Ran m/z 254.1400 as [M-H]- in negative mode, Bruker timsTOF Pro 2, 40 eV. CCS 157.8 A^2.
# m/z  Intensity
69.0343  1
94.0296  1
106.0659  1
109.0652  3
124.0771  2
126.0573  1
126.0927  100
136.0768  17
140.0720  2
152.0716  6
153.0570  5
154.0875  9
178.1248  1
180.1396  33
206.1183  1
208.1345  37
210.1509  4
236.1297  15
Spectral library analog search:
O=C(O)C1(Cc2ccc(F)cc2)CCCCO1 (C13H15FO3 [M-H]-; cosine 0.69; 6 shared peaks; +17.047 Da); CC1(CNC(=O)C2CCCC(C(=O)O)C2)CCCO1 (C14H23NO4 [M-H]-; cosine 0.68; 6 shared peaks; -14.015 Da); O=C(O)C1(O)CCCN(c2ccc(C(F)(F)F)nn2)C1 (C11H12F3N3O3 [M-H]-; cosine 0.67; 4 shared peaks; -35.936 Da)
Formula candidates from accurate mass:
C13H21NO4 (+0.9 ppm), C14H22FNS (+6.2 ppm), C11H18FN5O (-8.9 ppm); 8 CHNOPSFCl formulas within 10 ppm
Identify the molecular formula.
C13H21NO4
Major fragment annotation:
208.1345 C12H18NO2-, 180.1396 C11H18NO-, 126.0927 C7H12NO-
Substructures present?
carboxylic acid, amide, alcohol
Candidate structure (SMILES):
O=C(O)C1CCCC(C(=O)NCC2(CO)CC2)C1
Compound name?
3-({[1-(hydroxymethyl)cyclopropyl]methyl}carbamoyl)cyclohexane-1-carboxylic acid
